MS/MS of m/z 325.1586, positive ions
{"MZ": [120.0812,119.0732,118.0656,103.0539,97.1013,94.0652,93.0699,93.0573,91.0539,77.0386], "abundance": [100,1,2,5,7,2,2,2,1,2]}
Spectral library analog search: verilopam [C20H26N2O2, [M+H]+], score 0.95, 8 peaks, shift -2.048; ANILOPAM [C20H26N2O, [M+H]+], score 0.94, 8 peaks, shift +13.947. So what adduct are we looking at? [M+H]+. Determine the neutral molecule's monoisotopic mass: 324.1508. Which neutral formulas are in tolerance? C16H24N2O3S (+1.7 ppm), C17H17FN6 (+4.5 ppm), C17H25O4P (+7.0 ppm); 39 CHNOPSFCl formulas within 10 ppm. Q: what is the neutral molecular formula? C16H24N2O3S. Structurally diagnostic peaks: 77.0386 = phenyl. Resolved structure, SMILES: CCc1ccc(NC(=O)CC2CCCCC2)cc1S(N)(=O)=O. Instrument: Bruker timsTOF Pro 2. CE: 40 eV. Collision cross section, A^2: 185.8.
